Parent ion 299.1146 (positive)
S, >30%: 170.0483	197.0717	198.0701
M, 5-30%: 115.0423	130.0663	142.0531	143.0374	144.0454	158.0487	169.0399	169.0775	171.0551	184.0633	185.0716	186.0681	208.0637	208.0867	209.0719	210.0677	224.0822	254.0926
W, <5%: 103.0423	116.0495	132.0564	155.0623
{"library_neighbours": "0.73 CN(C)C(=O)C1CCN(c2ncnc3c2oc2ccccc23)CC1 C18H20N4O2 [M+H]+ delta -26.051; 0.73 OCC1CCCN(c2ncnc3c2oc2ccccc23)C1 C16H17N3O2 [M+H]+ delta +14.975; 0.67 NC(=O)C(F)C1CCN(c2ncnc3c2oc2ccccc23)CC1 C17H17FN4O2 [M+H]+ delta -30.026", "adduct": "[M+H]+", "formula": "C15H14N4O3", "precursor_ion": "C15H15N4O3+", "smiles": "NC(=O)C1COCCN1c1ncnc2c1oc1ccccc12", "instrument": "Bruker timsTOF Pro 2", "collision_energy": "60 eV", "ccs": "165.8"}
